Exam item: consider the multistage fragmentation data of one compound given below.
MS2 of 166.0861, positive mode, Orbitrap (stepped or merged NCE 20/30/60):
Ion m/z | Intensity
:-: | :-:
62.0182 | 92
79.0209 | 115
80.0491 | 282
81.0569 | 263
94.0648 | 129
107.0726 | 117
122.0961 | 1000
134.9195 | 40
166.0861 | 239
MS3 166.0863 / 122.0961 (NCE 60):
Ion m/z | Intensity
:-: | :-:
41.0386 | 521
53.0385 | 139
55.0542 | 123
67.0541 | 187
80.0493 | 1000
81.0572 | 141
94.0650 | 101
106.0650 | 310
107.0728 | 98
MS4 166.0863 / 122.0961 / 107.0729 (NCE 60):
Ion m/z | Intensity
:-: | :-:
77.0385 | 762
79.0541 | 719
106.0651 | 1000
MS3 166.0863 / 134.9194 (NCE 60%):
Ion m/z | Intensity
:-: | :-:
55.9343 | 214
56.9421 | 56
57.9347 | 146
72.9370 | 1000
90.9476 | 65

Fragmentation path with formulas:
C9H12NO2+, minus CO2 gives C8H12N+, minus CH3 gives C7H9N+
{"adduct": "[M+H]+", "formula": "C9H11NO2", "smiles": "C1CC1n1ccc(C(=O)O)c1C"}
